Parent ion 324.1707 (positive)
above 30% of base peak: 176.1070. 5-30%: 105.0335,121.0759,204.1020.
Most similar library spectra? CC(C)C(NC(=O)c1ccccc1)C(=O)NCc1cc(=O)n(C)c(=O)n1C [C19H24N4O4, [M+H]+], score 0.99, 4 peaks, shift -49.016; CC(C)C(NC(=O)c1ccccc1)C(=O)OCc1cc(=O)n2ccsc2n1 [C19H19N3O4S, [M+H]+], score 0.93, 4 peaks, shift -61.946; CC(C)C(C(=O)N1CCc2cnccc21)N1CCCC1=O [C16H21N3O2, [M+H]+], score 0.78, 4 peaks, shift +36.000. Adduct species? [M+H]+. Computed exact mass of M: 323.1634. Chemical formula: C19H21N3O2. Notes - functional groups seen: amide, benzene ring. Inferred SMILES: CC(C)C(NC(=O)c1ccccc1)C(=O)NN=Cc1ccccc1. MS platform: Orbitrap ID-X. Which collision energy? 20% (normalized).
